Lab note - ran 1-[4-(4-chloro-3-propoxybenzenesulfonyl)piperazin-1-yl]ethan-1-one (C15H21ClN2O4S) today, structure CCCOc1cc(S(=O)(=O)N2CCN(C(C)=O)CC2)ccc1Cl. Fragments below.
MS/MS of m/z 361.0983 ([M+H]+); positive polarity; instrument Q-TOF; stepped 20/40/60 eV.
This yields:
85.076	43
99.000	23
126.995	21
142.990	14
149.038	6
155.001	7
190.957	22
233.004	10
319.088	100
361.099	23
